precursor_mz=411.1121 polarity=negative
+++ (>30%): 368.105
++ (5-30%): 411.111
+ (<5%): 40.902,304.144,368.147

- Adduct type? [M-H]-
- Candidate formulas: C15H26ClF4O4P (+0.1 ppm), C20H20N4O4S (-2.8 ppm), C25H20ClF3 (-2.9 ppm), C12H27ClF2N4O3S2 (+3.1 ppm); 99 CHNOPSFCl formulas within 5 ppm
- Predicted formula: C20H20N4O4S
- Based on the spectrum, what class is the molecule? Organoheterocyclic compounds > Benzimidazoles
- Which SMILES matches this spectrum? c12ccc(NC3=C(C(N)=O)S(=O)(=O)c4ccccc43)cc1n(CC)c(=O)n2CC
- Proper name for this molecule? 3-[(1,3-DIETHYL-2-OXO-2,3-DIHYDRO-1H-1,3-BENZIMIDAZOL-5-YL)AMINO]-1,1-DIOXO-1H-1-BENZOTHIOPHENE-2-CARBOXAMIDE
- MS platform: Orbitrap ID-X
- Energy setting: NCE 20
